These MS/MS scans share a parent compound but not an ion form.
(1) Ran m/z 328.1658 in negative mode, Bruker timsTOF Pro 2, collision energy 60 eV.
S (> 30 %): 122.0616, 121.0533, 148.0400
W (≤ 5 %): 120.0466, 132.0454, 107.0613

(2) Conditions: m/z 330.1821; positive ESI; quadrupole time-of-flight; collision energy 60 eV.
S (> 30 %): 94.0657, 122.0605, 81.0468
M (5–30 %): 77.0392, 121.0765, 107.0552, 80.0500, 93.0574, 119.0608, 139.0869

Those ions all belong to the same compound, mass 329.1731 from 328.1658 as [M-H]-; 329.1748 from 330.1821 as [M+H]+.
Identify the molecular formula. C18H23N3O3
Main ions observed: from the [M+H]+ precursor, 122.0605 C7H8NO+; 121.0765 C7H9N2+; 94.0657 C6H8N+; 81.0468 C4H5N2+; 77.0392 C6H5+
Resolved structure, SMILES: Cc1ccc(O)c(NC(=O)C2CCOC2c2cnn(C(C)C)c2)c1
What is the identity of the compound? (2S,3S)-N-(2-hydroxy-5-methylphenyl)-2-[1-(propan-2-yl)-1H-pyrazol-4-yl]oxolane-3-carboxamide
